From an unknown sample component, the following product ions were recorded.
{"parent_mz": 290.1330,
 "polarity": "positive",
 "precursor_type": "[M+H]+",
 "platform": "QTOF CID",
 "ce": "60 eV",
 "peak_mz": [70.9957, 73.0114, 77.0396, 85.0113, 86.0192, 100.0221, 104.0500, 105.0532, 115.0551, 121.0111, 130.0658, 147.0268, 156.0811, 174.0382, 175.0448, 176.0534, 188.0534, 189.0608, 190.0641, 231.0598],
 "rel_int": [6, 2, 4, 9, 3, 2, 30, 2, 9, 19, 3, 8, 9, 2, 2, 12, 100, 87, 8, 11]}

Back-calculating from [M+H]+, 290.1330 - 1.0073 yields a neutral mass of 289.1257 Da.
Filtering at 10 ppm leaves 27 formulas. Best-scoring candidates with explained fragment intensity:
C9H18F3N3O4 +2.7 ppm, 44%
C15H19N3OS +2.9 ppm, 88%
C8H16FN9S +8.2 ppm, 84%
We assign C15H19N3OS, which fits the MS/MS peaks best (+2.9 ppm; RDBE = 8).
Candidate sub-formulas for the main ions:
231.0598 C12H11N2OS+, loss of C3H9N
189.0608 C11H11NS+, loss of C4H9N2O
188.0534 C11H10NS+, loss of C4H10N2O
176.0534 C10H10NS+, loss of C5H10N2O
77.0396 C6H5+, loss of C9H15N3OS; phenyl
Fragment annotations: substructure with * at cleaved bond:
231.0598 *C(=O)NCc1sc(-c2ccccc2)nc1C
189.0608 *Cc1sc(-c2ccccc2)nc1C
188.0534 *Cc1sc(-c2ccccc2)nc1C
176.0534 *c1sc(-c2ccccc2)nc1C
The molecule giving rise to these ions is Cc1nc(-c2ccccc2)sc1CNC(=O)NC(C)C (C15H19N3OS).
Closely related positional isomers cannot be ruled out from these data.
